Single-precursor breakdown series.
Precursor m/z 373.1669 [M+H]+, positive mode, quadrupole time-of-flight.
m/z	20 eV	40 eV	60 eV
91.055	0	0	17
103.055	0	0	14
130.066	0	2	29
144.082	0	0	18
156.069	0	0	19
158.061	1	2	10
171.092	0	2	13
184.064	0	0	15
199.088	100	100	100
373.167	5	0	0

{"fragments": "199.088 C12H11N2O+, 184.064 C11H8N2O+, 171.092 C11H11N2+, 158.061 C10H8NO+, 156.069 C10H8N2+, 130.066 C9H8N+, 91.055 C7H7+", "formula": "C22H20N4O2", "smiles": "c1ccc(-c2cnc(CNC(=O)c3cnn(-c4ccccc4C)c3C)o2)cc1"}
